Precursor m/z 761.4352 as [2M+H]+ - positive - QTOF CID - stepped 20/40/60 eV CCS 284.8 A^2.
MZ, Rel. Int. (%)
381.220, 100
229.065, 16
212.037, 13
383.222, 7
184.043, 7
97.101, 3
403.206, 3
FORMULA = C20H32N2O3S
FRAGMENTS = 381.220 C20H33N2O3S+; 212.037 C9H10NO3S+; 184.043 C8H10NO2S+
RDBE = 6
SMILES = C1(C(C)(C)CC)CCC(NC(=O)CN2C(=O)CC3(CCSC3)C2=O)CC1
